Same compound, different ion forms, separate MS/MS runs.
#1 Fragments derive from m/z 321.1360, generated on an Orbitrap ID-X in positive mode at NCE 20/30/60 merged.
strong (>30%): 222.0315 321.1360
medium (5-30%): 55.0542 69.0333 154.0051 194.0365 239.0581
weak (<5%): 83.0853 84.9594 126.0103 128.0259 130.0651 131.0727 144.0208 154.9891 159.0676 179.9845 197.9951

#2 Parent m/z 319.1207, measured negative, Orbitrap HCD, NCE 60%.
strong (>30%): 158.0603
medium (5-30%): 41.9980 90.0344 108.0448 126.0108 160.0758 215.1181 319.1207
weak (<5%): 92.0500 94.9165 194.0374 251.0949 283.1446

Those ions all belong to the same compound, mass 320.1287 from 321.1360 as [M+H]+, 320.1280 from 319.1207 as [M-H]-.
- From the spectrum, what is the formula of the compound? C17H21ClN2O2
- Product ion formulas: from the [M-H]- precursor, 215.1181 C13H15N2O-, 160.0758 C10H10NO-, 158.0603 C10H8NO-, 126.0108 C6H5ClN-, 41.9980 CNO-
- Any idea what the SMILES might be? Clc1ccc(NC(=O)C2CC2)cc1C(=O)NC1CCCCC1
